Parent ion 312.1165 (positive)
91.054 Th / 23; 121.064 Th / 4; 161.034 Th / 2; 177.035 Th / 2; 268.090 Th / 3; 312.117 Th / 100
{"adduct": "[M+H]+", "neutral_mass": "311.1092", "formula": "C17H17N3OS", "fragments": "268.090 C15H14N3S+; 91.054 C7H7+", "smiles": "OCCn1c(SCc2ccccc2)nnc1-c1ccccc1", "name": "2-[3-(benzylsulfanyl)-5-phenyl-4H-1,2,4-triazol-4-yl]ethanol", "instrument": "Orbitrap ID-X", "collision_energy": "NCE 20%"}
